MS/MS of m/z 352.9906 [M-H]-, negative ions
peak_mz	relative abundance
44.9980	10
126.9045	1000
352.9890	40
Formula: C12H11IN4O
Fragments: 126.9045 I-
Diagnostic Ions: 126.9045 = iodide
Smiles: Cn1nccc1C=NNC(=O)c1ccccc1I
Instrument: Orbitrap ID-X
Collision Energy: merged NCE 20/30/60
